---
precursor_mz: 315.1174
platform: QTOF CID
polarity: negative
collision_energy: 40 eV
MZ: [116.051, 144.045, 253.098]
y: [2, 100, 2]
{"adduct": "[M-H]-", "formula": "C17H20N2O2S", "fragments": "144.045 C9H6NO-", "smiles": "CCSC1CCCC1NC(=O)c1cc2ccccc2c(=O)[nH]1"}
